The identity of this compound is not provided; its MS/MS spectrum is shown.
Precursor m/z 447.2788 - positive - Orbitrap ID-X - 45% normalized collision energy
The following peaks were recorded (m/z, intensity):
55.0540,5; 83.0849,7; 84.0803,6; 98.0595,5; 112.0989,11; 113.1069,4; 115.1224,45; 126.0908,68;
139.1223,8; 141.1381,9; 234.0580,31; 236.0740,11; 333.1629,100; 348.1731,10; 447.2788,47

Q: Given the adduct [M+H]+, what is the neutral mass? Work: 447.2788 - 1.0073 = 446.2715 Da.
Accurate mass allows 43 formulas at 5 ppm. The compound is C24H38N4O2S (-0.1 ppm, 8 rings plus double bonds).
Diagnostic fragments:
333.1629 C18H25N2O2S+, loss of C6H14N2
234.0580 C12H12NO2S+, loss of C12H27N3
126.0908 C7H12NO+, loss of C17H27N3OS
115.1224 C6H15N2+, loss of C18H24N2O2S
112.0989 C6H12N2+, loss of C18H27N2O2S
This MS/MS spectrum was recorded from CCN1CCN(CCNC(=O)C2CCc3sc(C(=O)N4CCC(C)CC4)cc3C2)CC1, which has the formula C24H38N4O2S.
